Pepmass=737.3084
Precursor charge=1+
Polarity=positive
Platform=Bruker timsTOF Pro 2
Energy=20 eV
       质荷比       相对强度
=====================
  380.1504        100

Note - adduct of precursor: [2M+Na]+. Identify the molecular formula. C18H20FN5O2.
